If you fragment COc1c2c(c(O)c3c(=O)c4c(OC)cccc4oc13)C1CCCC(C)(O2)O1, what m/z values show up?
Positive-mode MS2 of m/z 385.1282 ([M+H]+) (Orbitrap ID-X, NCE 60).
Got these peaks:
43.0177, 17 [C2H3O+];
161.0596, 16;
218.0941, 13;
239.0473, 12;
265.0496, 11 [C16H9O4+];
266.0578, 13 [C16H10O4+];
269.0447, 25 [C15H9O5+];
286.0480, 40 [C15H10O6+];
294.0529, 27 [C17H10O5+];
297.0400, 100 [C16H9O6+];
312.0635, 66 [C17H12O6+]
